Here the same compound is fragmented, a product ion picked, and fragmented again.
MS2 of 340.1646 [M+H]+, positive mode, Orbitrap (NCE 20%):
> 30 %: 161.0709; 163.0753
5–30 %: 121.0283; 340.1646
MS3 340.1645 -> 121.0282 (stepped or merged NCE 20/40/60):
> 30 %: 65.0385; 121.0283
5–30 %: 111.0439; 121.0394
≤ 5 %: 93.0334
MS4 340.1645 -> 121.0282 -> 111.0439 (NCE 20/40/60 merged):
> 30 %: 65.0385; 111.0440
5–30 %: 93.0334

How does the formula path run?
C19H22N3O3+ -(C12H17N3O)-> C7H5O2+
Molecular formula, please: C19H21N3O3. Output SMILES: c1(-c2ccco2)cc(CNC(=O)c2ccc(OC(C)C)cc2)nn1C.
